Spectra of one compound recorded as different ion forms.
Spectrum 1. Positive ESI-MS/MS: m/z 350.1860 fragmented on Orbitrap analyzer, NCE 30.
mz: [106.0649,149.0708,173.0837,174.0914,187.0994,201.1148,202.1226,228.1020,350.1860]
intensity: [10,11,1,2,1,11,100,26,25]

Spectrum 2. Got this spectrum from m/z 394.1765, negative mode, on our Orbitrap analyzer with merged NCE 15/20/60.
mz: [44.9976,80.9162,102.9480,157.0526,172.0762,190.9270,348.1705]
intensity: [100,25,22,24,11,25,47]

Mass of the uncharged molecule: 349.1787 from 350.1860 as [M+H]+; 349.1783 from 394.1765 as [M+HCOO]-.
{"formula": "C21H23N3O2", "fragments": "from the [M+HCOO]- precursor, 348.1705 C21H22N3O2-; 172.0762 C11H10NO-", "smiles": "CCn1cc(-c2ccc(OC)cc2)cc1C(=O)NC(C)c1cccnc1", "name": "1-ETHYL-4-(4-METHOXYPHENYL)-N-[1-(PYRIDIN-3-YL)ETHYL]-1H-PYRROLE-2-CARBOXAMIDE"}
